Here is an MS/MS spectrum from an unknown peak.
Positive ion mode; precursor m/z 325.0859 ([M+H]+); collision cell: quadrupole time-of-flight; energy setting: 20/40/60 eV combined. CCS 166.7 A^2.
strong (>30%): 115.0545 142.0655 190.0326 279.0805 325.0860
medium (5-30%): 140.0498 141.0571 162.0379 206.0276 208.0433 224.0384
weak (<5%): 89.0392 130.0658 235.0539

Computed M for [M+H]+: 325.0859 - 1.0073 = 324.0786
A 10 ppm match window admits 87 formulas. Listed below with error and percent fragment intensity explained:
C12H10F2N6O3 +1.2 ppm, 83%
C14H16N2O5S +1.9 ppm, 98%
C9H11F3N6O4 -2.4 ppm, 79%
Assigned: C14H16N2O5S; ppm error +1.9; rings + double bonds 8.
Assigned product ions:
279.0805 C13H15N2O3S+, loss of formic acid (or H2O + CO) (CH2O2)
235.0539 C11H11N2O2S+, loss of C3H6O3
208.0433 C10H10NO2S+, loss of C4H7NO3
206.0276 C10H8NO2S+, loss of C4H9NO3
190.0326 C10H8NOS+, loss of C4H9NO4
162.0379 C9H8NS+, loss of C5H9NO5
142.0655 C10H8N+, loss of C4H9NO5S
140.0498 C10H6N+, loss of C4H11NO5S
Likely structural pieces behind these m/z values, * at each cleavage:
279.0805 *C(C)(O)CNS(=O)(=O)c1cccc2cc(C)cnc12
235.0539 *CNS(=O)(=O)c1cccc2cc(C)cnc12
208.0433 *S(=O)(=O)c1cccc2cc(C)cnc12
206.0276 *S(=O)(=O)c1cccc2cc(C)cnc12
Note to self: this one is OC(C)(CNS(=O)(=O)c1cccc2cc(C)cnc12)C(=O)O, C14H16N2O5S.
